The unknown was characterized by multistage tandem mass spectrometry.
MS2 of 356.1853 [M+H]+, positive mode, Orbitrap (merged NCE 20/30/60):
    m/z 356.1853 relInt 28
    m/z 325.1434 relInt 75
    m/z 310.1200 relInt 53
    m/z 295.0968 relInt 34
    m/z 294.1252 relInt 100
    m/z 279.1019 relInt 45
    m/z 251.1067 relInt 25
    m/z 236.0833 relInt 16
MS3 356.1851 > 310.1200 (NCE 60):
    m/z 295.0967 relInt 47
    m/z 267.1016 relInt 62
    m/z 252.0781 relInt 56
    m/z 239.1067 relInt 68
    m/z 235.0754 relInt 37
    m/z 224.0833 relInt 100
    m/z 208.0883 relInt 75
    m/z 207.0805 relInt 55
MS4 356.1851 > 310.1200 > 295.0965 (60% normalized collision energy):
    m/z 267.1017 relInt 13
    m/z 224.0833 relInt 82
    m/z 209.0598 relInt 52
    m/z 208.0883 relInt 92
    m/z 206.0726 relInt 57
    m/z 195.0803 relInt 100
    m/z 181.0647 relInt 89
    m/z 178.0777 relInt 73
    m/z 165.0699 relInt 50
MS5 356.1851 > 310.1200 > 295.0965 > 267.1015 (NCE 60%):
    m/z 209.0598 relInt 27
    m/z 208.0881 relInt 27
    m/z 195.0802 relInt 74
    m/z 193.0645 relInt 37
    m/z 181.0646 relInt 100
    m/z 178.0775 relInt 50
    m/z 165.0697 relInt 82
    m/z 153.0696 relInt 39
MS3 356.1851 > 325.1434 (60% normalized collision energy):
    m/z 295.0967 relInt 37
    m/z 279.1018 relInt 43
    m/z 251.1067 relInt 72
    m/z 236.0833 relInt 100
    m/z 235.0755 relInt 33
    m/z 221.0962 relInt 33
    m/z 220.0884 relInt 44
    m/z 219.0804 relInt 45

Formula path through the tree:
C21H26NO4+ -(C2H8N)-> C19H18O4+ -(CH3)-> C18H15O4+ -(CO)-> C17H15O3+
C21H26NO4+ -(CH5N)-> C20H21O4+
{"formula": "C21H25NO4", "name": "Glaucine", "smiles": "COc1cc2c(cc1OC)-c1c(OC)c(OC)cc3c1C(C2)N(C)CC3"}
